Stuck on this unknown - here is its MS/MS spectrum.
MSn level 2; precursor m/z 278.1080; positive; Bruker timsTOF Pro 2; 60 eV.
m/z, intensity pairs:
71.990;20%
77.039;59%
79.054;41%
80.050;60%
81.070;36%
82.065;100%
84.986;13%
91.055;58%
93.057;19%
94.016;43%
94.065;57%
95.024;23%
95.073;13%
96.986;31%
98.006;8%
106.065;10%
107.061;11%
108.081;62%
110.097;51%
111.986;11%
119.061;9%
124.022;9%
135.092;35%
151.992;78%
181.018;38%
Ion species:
[M+H]+
Anyone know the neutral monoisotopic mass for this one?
277.0997
Ion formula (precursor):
C12H16N5OS+
Base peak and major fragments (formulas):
151.992 C5H2N3OS+, 108.081 C7H10N+, 82.065 C5H8N+, 80.050 C5H6N+, 77.039 C6H5+
Fragment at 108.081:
C7H10N+
What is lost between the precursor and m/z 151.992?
C7H14N2
Which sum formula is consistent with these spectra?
C12H15N5OS
How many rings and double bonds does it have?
8
Functional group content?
secondary amine; aniline nitrogen; pyrrolidine
Suggested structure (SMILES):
c1cc(-c2nnc(N3CCCC34CCNC4)s2)no1
